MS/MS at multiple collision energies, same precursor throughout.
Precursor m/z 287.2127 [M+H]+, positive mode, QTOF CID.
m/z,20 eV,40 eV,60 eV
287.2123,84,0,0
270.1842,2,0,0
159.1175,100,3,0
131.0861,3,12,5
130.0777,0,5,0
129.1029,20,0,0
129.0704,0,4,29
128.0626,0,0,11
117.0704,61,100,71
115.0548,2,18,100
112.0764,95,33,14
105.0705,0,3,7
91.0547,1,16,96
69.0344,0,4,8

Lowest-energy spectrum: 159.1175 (C12H15+) on top. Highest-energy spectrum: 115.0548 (C9H7+) on top.
{"formula": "C18H26N2O", "smiles": "CC1(C)C(NCCNC(=O)C2CC2)CC1c1ccccc1"}
